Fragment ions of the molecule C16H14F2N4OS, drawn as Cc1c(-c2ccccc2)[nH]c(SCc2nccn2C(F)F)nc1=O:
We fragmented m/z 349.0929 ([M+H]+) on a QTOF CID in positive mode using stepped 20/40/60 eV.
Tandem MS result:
81.045 [48]; 131.043 [100]; 231.060 [2]; 316.114 [9]; 349.094 [41]
